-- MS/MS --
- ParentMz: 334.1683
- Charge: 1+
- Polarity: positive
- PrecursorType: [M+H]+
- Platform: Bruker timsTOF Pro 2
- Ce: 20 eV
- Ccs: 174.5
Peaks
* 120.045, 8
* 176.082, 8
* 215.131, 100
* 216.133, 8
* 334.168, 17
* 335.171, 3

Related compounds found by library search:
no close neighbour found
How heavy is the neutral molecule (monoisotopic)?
333.1601
Formula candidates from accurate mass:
C17H24N3O2P (+1.2 ppm), C16H20FN5O2 (+2.8 ppm), C19H19N5O (+6.2 ppm), C14H28N3O2PS (-8.9 ppm); 36 CHNOPSFCl formulas within 10 ppm
Formula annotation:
C16H20FN5O2
Structural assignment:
Cc1nnc(N2CC(F)CC2CN(C)C(=O)Cc2cccnc2)o1
